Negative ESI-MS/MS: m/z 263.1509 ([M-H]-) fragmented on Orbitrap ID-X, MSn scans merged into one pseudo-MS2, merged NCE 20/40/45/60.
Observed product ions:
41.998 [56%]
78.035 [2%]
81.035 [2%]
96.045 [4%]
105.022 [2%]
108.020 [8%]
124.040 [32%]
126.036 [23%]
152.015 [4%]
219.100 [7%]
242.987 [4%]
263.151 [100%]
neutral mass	264.1586
candidate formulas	C13H28OS2 (+0.1 ppm), C8H21ClN8 (+1.5 ppm), C13H20N4O2 (-1.7 ppm), C12H24O6 (+3.4 ppm)
formula	C13H20N4O2
diagnostic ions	41.998 = cyanate
smiles	CC(C)Cn1cc(NC(=O)C2CCNC(=O)C2)cn1
